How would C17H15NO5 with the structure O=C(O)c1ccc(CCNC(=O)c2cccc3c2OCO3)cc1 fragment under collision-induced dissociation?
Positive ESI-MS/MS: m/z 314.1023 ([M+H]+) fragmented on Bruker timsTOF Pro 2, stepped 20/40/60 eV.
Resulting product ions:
> 149.0240/100 C8H5O3+
> 131.0501/74 C9H7O+
> 296.0924/36 C17H14NO4+
> 314.1025/29 C17H16NO5+
> 103.0552/22 C8H7+
> 77.0397/11 C6H5+
> 105.0708/11 C8H9+
> 121.0293/5 C7H5O2+
CCS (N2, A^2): 170.2
